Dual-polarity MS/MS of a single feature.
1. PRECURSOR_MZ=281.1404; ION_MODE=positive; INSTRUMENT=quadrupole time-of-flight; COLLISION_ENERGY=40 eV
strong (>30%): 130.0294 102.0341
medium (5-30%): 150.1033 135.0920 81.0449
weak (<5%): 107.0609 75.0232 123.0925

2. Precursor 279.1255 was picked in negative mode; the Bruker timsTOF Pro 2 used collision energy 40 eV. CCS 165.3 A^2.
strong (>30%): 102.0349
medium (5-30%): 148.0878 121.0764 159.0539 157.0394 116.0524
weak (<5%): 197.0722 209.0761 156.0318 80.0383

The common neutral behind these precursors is 280.1331 from 281.1404 as [M+H]+, 280.1328 from 279.1255 as [M-H]-.
{"formula": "C16H16N4O", "fragments": "from the [M+H]+ precursor, 150.1033 C8H12N3+; 135.0920 C8H11N2+; 130.0294 C8H4NO+; 102.0341 C7H4N+; 81.0449 C4H5N2+", "smiles": "c1ccc(C#N)cc1C(=O)N1CCCC(c2ccn[nH]2)C1"}
